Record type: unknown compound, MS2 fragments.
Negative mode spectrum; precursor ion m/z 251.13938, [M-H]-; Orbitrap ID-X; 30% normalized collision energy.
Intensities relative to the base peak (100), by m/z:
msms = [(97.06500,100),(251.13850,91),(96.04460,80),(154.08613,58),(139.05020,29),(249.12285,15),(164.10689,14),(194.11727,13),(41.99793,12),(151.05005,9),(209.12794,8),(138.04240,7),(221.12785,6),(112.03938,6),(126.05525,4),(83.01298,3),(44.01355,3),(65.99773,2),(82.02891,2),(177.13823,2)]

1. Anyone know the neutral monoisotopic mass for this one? 252.1474
2. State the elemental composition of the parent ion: C13H19N2O3-
3. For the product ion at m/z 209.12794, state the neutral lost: C2H2O
4. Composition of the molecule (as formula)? C13H20N2O3
5. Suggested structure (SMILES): Cc1noc(C)c1C(=O)NCC1(CO)CCCC1
